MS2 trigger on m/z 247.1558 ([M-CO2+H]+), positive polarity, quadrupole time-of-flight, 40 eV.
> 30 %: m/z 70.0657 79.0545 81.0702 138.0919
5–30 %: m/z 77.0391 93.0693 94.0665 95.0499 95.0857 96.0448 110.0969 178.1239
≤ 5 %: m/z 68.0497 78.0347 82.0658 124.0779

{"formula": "C14H18N4O3", "smiles": "O=C(O)c1cn(C2CCN(C(=O)C3CC=CCC3)C2)nn1"}
